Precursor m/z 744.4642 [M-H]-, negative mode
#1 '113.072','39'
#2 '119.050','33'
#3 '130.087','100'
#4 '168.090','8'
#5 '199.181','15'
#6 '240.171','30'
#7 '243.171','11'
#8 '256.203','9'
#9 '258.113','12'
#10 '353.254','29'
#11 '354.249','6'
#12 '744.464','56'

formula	C38H63N7O8
fragments	130.087 C6H12NO2-, 119.050 C8H7O-, 113.072 C5H9N2O-
class	Amino acids, peptides, and analogues
name	Neuromedin N
smiles	CCC(C)C(NC(=O)C(Cc1ccc(O)cc1)NC(=O)C1CCCN1C(=O)C(NC(=O)C(N)CCCCN)C(C)CC)C(=O)NC(CC(C)C)C(=O)O
instrument	Orbitrap ID-X
collision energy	NCE 20/45/60 merged
